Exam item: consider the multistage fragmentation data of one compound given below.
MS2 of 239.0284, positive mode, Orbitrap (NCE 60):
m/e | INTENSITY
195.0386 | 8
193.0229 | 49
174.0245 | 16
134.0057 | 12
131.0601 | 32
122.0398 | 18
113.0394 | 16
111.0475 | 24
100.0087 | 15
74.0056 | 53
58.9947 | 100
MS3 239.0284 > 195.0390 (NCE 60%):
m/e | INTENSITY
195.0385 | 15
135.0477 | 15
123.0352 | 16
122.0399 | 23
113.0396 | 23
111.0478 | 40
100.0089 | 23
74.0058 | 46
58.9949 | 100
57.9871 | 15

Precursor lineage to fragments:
C10H8FN2O2S+ -(CO2)-> C9H8FN2S+
ADDUCT	[M+H]+
FORMULA	C10H7FN2O2S
NAME	2-fluoro-4-[(1,3-thiazol-2-yl)amino]benzoic acid
SMILES	O=C(O)c1ccc(Nc2nccs2)cc1F
